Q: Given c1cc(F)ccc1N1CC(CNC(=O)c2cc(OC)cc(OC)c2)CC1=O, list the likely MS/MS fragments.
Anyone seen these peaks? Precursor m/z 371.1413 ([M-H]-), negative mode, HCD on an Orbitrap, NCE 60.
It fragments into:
strong (>30%): 41.9980 [CNO-]
medium (5-30%): 82.0293 [C4H4NO-] 95.0132 [C5H3O2-] 110.0406 [C6H5FN-] 122.0368 [C7H6O2-] 137.0601 [C8H9O2-] 164.0346 [C8H6NO3-] 176.0509 178.0502 [C9H8NO3-] 180.0659 [C9H10NO3-]
weak (<5%): 150.0719 [C9H9FN-] 178.0663
